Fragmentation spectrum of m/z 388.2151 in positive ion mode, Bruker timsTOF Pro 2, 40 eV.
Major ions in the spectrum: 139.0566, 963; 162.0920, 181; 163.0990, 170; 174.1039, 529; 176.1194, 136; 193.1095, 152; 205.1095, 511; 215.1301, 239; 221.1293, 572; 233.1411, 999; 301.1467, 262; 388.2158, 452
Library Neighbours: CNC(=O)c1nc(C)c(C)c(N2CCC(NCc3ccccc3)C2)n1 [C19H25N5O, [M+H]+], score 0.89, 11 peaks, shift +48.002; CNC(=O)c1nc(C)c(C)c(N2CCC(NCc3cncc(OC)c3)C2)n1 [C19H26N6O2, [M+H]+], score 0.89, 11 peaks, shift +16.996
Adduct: [M+H]+
Formula: C20H26FN5O2
Groups: amide, methoxy, secondary amine, benzene ring, pyrrolidine, pyrimidine, aryl fluoride
Smiles: CNC(=O)c1nc(C)c(C)c(N2CCC(NCc3cc(F)cc(OC)c3)C2)n1
